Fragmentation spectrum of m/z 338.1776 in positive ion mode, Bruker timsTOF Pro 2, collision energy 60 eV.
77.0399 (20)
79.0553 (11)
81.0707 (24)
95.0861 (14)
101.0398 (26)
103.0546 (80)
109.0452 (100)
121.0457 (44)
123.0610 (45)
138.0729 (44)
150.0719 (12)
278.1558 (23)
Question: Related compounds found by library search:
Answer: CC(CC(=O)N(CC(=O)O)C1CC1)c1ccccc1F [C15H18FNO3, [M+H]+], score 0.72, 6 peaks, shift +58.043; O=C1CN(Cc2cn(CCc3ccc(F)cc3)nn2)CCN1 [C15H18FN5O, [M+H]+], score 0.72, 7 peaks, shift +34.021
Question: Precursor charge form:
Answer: [M+H]+
Question: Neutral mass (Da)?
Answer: 337.1689
Question: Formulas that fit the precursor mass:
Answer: C11H24FN7O2S (+2.1 ppm), C18H27NO3S (-2.5 ppm), C18H24FNO4 (+4.1 ppm), C13H25ClFN5O2 (+6.7 ppm); 33 CHNOPSFCl formulas within 10 ppm
Question: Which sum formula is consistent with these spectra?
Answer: C18H24FNO4
Question: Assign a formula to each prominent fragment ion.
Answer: 123.0610 C8H8F+, 109.0452 C7H6F+, 103.0546 C8H7+
Question: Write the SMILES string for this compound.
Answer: COC(C)(C(=O)N1CCC(CCC(=O)O)CC1)c1ccccc1F
